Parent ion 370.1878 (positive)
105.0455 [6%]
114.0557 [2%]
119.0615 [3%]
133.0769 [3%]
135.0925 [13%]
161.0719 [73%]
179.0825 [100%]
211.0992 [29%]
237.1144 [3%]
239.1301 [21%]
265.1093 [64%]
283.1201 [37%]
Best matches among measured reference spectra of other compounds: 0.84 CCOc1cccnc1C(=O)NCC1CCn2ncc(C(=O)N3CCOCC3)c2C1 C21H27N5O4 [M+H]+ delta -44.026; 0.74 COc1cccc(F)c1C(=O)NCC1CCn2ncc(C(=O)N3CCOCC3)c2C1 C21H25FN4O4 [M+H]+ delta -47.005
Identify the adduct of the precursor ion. [M+H]+
What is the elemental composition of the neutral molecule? C19H23N5O3
Exercise: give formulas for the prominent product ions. 265.1093 C15H13N4O+; 179.0825 C9H11N2O2+; 161.0719 C9H9N2O+
Annotation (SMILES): O=C(NCC1CCn2ncc(C(=O)N3CCOCC3)c2C1)c1ccccn1
Instrument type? Bruker timsTOF Pro 2
Energy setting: 40 eV
CCS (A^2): 185.7
